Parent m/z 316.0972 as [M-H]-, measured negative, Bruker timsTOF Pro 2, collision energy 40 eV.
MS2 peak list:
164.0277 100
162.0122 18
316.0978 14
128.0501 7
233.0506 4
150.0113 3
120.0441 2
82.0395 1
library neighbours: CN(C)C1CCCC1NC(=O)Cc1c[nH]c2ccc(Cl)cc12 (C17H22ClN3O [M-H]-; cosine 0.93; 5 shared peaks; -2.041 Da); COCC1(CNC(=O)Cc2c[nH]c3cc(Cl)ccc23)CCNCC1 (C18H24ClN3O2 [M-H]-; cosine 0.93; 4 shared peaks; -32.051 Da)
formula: C15H16ClN5O
fragments: 233.0506 C12H10ClN2O-, 164.0277 C9H7ClN-, 162.0122 C9H5ClN-, 150.0113 C8H5ClN-, 128.0501 C9H6N-
name: 2-(6-chloro-1H-indol-3-yl)-N-[1-(4-methyl-4H-1,2,4-triazol-3-yl)ethyl]acetamide
smiles: CC(NC(=O)Cc1c[nH]c2cc(Cl)ccc12)c1nncn1C
